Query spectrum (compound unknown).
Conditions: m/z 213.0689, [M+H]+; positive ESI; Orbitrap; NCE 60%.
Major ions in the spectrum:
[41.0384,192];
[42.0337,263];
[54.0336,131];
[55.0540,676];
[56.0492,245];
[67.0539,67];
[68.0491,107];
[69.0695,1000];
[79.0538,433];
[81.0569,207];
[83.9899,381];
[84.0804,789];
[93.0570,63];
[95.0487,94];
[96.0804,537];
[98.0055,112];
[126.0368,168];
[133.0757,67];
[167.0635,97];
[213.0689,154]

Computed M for [M+H]+: 213.0689 - 1.0073 = 212.0616
With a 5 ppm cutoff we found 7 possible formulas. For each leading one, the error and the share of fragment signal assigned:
C9H12N2O2S -1.5 ppm, 100%
C6H10F2N2O4 +3.6 ppm, 75%
C17H8 -4.6 ppm, 42%
C9H12N2O2S explains the most fragment signal, so it is taken as the formula (-1.5 ppm, 5 rings plus double bonds).
Candidate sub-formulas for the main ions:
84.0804 C5H10N+, loss of C4H3NO2S; tetrahydropyridinium (piperidine type)
83.9899 C3H2NS+, loss of C6H11NO2
69.0695 C5H9+, loss of C4H4N2O2S
55.0540 C4H7+, loss of C5H6N2O2S
42.0337 C2H4N+, loss of C7H9NO2S
These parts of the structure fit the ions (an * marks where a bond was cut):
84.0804 *N1CCCCC1
83.9899 *c1csc(*)n1
69.0695 *CCCCC*
Match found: C9H12N2O2S / C1CCCN(c2nc(C(=O)O)cs2)C1
